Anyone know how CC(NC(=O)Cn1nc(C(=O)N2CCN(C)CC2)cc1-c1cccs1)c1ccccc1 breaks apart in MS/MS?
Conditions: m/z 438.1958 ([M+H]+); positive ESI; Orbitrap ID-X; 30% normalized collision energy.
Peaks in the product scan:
#1 334.1333, int 100 "C15H20N5O2S+"
#2 317.1067, int 58 "C15H17N4O2S+"
#3 105.0695, int 23 "C8H9+"
